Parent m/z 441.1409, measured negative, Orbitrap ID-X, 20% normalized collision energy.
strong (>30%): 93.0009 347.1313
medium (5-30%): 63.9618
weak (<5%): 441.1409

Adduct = [M-H]-
Candidate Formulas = C22H23FN4O3S (+1.6 ppm), C12H27ClF3N6O4P (+2.2 ppm), C17H30Cl2FN4O2P (+3.2 ppm), C11H24Cl2F4N10 (-3.8 ppm); 130 CHNOPSFCl formulas within 5 ppm
Formula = C22H23FN4O3S
Fragments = 347.1313 C20H16FN4O-, 93.0009 C2H5O2S-, 63.9618 O2S-
Smiles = c1cc(NC(=O)c2cc(-c3ccc(F)cc3)nn2C)cc2c1N(S(=O)(=O)CC)CCC2
